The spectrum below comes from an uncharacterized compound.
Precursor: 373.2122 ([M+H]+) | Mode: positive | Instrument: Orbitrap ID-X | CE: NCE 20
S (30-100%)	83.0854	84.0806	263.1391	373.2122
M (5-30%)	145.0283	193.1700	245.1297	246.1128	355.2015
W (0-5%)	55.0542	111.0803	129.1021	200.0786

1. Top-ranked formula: C21H28N2O4
2. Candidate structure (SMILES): C1CC(NC(=O)C2CCCCC2)CCN1C(=O)Cc1ccc(C(=O)O)cc1
